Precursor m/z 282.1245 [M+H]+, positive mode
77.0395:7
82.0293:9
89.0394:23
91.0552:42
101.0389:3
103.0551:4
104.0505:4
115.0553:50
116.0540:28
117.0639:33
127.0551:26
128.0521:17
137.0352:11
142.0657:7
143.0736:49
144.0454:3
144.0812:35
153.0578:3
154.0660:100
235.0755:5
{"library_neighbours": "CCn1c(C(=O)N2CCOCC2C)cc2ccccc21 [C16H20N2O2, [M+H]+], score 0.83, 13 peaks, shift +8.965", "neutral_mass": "281.1164", "formula": "C16H15N3O2", "fragments": "154.0660 C11H8N+; 144.0812 C10H10N+; 143.0736 C10H9N+; 127.0551 C10H7+; 115.0553 C9H7+", "smiles": "CCn1c(C(=O)Nc2cnccc2O)cc2ccccc21", "instrument": "Bruker timsTOF Pro 2", "collision_energy": "60 eV", "ccs": "169.6"}
